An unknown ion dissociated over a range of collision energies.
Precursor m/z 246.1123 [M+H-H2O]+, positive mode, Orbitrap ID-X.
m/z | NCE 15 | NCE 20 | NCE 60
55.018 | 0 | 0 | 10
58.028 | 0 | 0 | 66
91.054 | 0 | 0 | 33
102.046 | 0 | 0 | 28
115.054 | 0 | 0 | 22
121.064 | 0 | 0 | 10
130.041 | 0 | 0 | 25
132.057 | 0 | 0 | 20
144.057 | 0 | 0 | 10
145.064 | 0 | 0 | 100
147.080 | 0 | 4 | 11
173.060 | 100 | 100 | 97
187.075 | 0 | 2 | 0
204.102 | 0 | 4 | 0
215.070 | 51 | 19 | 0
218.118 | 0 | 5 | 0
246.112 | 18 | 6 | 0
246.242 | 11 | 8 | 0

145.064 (C10H9O+) becomes the base peak at high energy, while 173.060 (C11H9O2+) holds that role at low energy.
1. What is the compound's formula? C14H17NO4
2. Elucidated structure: COc1ccc(C2C(C(=O)O)CCC(=O)N2C)cc1
